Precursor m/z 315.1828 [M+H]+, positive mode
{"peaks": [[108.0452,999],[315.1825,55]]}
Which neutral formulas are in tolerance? C8H24FN8O2P (+3.6 ppm), C17H22N4O2 (+4.0 ppm), C14H23F5N2 (-8.3 ppm); 26 CHNOPSFCl formulas within 10 ppm
Formula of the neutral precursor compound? C17H22N4O2
Give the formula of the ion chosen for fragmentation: C17H23N4O2+
For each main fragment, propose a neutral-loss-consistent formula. 108.0452 C6H6NO+
Annotation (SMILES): Cn1ccc(C(=O)N2CCC(c3nc(C4CCC4)no3)CC2)c1
Instrument: Bruker timsTOF Pro 2
Collision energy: 20 eV
Collision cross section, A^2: 182.6
